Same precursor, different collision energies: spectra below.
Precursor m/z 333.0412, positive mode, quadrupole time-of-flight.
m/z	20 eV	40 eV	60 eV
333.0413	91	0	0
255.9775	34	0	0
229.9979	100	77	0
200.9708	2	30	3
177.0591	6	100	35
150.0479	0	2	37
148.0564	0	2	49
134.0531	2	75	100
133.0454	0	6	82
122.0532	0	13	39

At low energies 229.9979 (C9H10BrFN+) dominates the spectrum; 134.0531 (C9H7F+) does so at high energies.
{"adduct": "[M+H]+", "fragments": "255.9775 C10H8BrFNO+; 229.9979 C9H10BrFN+; 200.9708 C8H7BrF+; 177.0591 C10H8FNO+; 134.0531 C9H7F+; 122.0532 C8H7F+", "formula": "C13H15BrF2N2O", "smiles": "O=C(NCCCF)N1CCc2c(Br)ccc(F)c2C1"}
